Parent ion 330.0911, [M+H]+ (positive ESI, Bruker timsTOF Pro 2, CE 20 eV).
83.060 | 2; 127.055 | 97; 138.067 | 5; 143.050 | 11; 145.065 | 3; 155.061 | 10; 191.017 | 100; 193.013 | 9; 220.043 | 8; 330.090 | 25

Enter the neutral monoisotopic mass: 329.0834
Molecular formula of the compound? C16H15N3O3S
What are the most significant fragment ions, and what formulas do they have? 220.043 C11H10NO2S+; 191.017 C10H7O2S+; 127.055 C10H7+
From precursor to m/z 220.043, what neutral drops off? C5H6N2O
Functional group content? sulfonamide, benzene ring
Which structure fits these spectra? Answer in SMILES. O=S(=O)(NCc1nc(C2CC2)no1)c1cccc2ccccc12
